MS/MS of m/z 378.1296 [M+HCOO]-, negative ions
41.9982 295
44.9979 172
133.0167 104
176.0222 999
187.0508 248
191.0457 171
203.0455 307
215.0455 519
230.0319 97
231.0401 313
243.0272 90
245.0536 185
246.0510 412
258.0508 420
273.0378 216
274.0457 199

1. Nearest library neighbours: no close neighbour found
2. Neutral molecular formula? C16H19N3O5
3. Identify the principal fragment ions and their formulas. 258.0508 C12H8N3O4-, 246.0510 C11H8N3O4-, 231.0401 C11H7N2O4-, 215.0455 C11H7N2O3-, 176.0222 C8H4N2O3-
4. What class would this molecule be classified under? Diazines / Pyrimidines and pyrimidine derivatives
5. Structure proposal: C1(OC)=Cc2c(nc3n(c2=O)C(C)C(=O)NC3(O)C(C)C)OC=C1
6. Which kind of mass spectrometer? Orbitrap ID-X
7. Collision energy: NCE 60
